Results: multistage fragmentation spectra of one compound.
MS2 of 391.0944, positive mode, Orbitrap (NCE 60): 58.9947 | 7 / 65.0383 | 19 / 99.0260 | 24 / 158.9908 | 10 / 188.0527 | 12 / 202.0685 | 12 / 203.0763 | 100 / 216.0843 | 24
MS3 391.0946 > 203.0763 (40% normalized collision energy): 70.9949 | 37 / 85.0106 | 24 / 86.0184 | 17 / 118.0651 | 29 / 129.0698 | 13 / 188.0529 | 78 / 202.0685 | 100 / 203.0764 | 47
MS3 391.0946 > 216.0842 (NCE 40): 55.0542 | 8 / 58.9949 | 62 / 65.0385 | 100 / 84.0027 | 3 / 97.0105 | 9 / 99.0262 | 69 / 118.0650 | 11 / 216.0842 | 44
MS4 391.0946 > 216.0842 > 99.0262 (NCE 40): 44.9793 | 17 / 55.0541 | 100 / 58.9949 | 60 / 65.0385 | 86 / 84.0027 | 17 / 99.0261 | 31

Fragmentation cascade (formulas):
C19H20FN2O2S2+ -(C7H7FNO2S)-> C12H13NS+
C19H20FN2O2S2+ -(C6H6FNO2S)-> C13H14NS+ -(C8H7N)-> C5H7S+
Q: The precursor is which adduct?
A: [M+H]+
Q: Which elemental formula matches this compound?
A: C19H19FN2O2S2
Q: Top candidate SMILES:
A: Cc1cccc(-c2nc(C)c(CCNS(=O)(=O)c3ccccc3F)s2)c1
